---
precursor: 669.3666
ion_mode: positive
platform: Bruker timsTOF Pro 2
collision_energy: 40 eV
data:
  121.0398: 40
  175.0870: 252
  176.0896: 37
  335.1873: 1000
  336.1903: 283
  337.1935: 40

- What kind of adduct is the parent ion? [2M+H]+
- MolecularFormula: C20H22N4O
- What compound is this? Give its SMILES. c12ccccc1[nH]cc2CCNC(=O)c1ccc(NCC2CC2)nc1
